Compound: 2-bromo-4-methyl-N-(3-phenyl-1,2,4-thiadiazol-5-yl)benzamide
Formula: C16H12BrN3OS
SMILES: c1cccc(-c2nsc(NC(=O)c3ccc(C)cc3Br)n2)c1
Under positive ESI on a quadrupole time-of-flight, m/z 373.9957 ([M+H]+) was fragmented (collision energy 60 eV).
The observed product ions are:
90.0465: 100 / 168.9649: 89
196.9600: 60 / 89.0388: 44
